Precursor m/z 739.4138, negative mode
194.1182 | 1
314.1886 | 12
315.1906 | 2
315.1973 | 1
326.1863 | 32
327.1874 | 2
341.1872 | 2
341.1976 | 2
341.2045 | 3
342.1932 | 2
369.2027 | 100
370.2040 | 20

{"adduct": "[2M-H]-", "neutral_mass": "370.2117", "formula": "C19H26N6O2", "smiles": "CC(C)(C)C(=O)N1CCC(C(=O)Nc2ccc(Cc3nnn[nH]3)cc2)CC1", "name": "1-(2,2-dimethylpropanoyl)-N-{4-[(1H-1,2,3,4-tetrazol-5-yl)methyl]phenyl}piperidine-4-carboxamide", "instrument": "Bruker timsTOF Pro 2", "collision_energy": "60 eV", "ccs": "271.3"}
